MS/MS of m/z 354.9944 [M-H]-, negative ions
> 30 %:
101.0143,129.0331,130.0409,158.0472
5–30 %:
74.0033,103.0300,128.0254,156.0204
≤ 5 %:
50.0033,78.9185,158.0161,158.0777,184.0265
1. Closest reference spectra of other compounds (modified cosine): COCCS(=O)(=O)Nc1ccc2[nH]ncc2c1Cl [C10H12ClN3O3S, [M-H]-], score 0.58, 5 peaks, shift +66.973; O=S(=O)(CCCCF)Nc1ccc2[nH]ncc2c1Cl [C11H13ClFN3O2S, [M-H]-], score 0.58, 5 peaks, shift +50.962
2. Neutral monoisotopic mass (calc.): 356.0021
3. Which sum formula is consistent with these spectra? C14H9BrN6O
4. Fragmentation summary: 158.0472 C7H4N5-; 128.0254 C7H2N3-; 103.0300 C6H3N2-; 101.0143 C6HN2-
5. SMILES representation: c1ccc(NC(=O)Nc2ccc(C#N)c3n[nH]nc23)c(Br)c1
6. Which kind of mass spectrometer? Orbitrap ID-X
7. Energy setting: NCE 60
